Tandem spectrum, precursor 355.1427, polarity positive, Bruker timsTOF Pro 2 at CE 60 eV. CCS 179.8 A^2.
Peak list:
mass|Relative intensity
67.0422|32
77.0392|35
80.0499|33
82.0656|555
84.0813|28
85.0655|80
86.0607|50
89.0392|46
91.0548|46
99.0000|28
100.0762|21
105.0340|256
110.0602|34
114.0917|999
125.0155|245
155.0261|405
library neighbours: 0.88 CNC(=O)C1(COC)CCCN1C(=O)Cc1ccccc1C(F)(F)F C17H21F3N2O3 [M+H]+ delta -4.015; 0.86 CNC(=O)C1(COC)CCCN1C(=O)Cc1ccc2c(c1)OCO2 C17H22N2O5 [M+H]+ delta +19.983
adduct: [M+H]+
candidate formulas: C17H23ClN2O4 (+2.2 ppm), C13H16F2N8O2 (-2.8 ppm), C15H28ClFN2S2 (-3.5 ppm), C12H24Cl2N6O2 (+4.6 ppm), C11H18N10O2S (+5.5 ppm); 77 CHNOPSFCl formulas within 10 ppm
formula: C17H23ClN2O4
smiles: CNC(=O)C1(COC)CCCN1C(=O)Cc1cccc(OC)c1Cl
